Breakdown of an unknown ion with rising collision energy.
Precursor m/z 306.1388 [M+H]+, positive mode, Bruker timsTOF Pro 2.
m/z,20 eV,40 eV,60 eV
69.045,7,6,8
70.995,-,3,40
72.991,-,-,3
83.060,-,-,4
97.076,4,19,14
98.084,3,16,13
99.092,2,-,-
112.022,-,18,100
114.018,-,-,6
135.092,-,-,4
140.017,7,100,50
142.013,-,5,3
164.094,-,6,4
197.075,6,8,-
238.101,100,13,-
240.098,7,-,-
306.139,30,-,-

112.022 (C5H6NS+) becomes the base peak at high energy, while 238.101 (C11H16N3OS+) holds that role at low energy.
Formula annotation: C14H19N5OS
Candidate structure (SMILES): N1(C(=O)c2sc(C)nc2C)CCN(C)C(c2ncc[nH]2)C1
Which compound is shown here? 4-(2,4-dimethyl-1,3-thiazole-5-carbonyl)-2-(1H-imidazol-2-yl)-1-methylpiperazine
